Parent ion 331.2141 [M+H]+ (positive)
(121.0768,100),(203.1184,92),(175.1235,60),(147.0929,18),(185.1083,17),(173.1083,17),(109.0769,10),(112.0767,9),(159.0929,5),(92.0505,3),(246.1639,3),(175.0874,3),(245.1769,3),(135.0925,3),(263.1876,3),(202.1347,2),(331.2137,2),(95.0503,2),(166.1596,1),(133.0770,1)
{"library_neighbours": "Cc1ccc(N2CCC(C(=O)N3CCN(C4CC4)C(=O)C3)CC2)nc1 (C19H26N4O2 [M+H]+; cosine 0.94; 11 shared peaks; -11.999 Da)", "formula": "C18H26N4O2", "fragments": "203.1184 C12H15N2O+; 185.1083 C12H13N2+; 175.1235 C11H15N2+; 173.1083 C11H13N2+; 147.0929 C9H11N2+; 121.0768 C7H9N2+; 112.0767 C6H10NO+; 109.0769 C6H9N2+", "groups": "amide; pyridine; piperidine", "smiles": "Cc1ccc(N2CCC(C(=O)NCCNC(=O)C3CC3)CC2)nc1", "name": "N-[2-(cyclopropylformamido)ethyl]-1-(5-methylpyridin-2-yl)piperidine-4-carboxamide", "instrument": "Bruker timsTOF Pro 2", "collision_energy": "40 eV", "ccs": "175.6"}
